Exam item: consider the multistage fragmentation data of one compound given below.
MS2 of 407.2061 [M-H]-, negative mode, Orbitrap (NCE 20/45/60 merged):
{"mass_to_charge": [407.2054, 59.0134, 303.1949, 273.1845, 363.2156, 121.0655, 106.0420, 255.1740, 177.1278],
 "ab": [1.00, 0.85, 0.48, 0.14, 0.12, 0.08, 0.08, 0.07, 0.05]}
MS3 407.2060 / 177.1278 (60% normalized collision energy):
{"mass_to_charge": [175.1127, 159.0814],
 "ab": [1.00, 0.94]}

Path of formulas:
C22H31O7-, minus C10H14O6 gives C12H17O-
Which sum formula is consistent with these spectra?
C22H32O7
Annotated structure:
CC(=O)OC1C(O)C2C(C)C3=CC(=O)OC3(O)CC2C2(C)CCCC(C)(CO)C12
